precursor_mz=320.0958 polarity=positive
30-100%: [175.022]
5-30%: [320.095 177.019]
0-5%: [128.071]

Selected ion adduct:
[M+H]+
Based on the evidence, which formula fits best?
C16H17NO4S
Fragment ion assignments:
175.022 C10H7OS+
Unsaturation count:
9
Proposed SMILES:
Cc1c(C(=O)N2CCOC(CC(=O)O)C2)sc2ccccc12
Which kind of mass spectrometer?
Bruker timsTOF Pro 2
Which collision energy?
20 eV
CCS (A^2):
170.5
